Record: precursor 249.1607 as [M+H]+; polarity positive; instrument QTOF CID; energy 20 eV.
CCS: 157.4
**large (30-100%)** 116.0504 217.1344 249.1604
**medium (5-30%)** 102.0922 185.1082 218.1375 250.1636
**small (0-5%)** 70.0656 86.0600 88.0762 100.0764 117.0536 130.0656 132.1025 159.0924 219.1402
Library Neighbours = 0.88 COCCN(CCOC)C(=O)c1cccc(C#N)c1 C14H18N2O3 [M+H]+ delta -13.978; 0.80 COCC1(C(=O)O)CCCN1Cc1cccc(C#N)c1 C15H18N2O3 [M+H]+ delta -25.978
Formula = C14H20N2O2
Precursor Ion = C14H21N2O2+
Fragments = 217.1344 C13H17N2O+, 185.1082 C12H13N2+, 116.0504 C8H6N+
Smiles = COCCN(CCOC)Cc1cccc(C#N)c1
Name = 3-{[bis(2-methoxyethyl)amino]methyl}benzonitrile
